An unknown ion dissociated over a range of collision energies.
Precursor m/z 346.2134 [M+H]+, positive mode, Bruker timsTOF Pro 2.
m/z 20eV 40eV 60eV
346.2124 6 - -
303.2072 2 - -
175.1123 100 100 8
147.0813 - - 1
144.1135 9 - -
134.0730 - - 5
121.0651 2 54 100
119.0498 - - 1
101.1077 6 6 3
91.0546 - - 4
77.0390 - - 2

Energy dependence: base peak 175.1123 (C12H15O+) at low CE -> 121.0651 (C8H9O+) at high CE.
{"fragments": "175.1123 C12H15O+, 121.0651 C8H9O+", "formula": "C19H27N3O3", "smiles": "COc1ccc(C2(C(=O)N3CCCN(C(N)=O)CC3)CCCC2)cc1"}
